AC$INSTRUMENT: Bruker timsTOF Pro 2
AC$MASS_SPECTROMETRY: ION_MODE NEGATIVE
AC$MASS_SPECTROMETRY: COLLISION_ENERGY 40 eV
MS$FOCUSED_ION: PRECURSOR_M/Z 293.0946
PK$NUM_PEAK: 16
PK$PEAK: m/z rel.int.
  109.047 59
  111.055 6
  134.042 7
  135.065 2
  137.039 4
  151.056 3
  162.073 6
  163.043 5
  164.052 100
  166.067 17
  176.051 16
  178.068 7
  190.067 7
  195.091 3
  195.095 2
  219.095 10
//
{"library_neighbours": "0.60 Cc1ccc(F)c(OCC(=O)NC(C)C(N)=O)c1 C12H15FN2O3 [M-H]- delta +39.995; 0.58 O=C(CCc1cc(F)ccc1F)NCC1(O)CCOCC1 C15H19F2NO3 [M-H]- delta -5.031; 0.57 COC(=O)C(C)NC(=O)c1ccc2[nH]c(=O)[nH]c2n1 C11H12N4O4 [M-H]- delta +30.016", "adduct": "[M-H]-", "formula": "C14H15FN2O4", "fragments": "219.095 C12H12FN2O-; 178.068 C10H9FNO-; 176.051 C10H7FNO-; 166.067 C9H9FNO-; 164.052 C9H7FNO-; 162.073 C10H9FN-; 134.042 C8H5FN-; 109.047 C7H6F-", "name": "2-[4-(4-fluoro-3-methylbenzoyl)piperazin-1-yl]-2-oxoacetic acid", "smiles": "Cc1cc(C(=O)N2CCN(C(=O)C(=O)O)CC2)ccc1F"}
